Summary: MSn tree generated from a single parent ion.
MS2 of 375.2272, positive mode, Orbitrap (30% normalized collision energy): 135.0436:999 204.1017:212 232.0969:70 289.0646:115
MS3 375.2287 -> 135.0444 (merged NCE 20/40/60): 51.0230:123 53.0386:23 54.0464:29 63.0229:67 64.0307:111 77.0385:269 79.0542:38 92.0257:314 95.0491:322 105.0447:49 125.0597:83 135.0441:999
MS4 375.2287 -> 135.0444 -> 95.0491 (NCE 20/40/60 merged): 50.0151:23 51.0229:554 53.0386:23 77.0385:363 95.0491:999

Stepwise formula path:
C21H31N2O4+ -(C13H24N2O2)-> C8H7O2+ -(C2O)-> C6H7O+
Question: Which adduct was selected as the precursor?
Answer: [M+H]+
Question: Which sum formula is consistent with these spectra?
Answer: C21H30N2O4
Question: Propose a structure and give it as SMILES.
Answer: COc1ccc(C(=O)N2CCCC2C(=O)NCC2CCOC2C(C)C)cc1
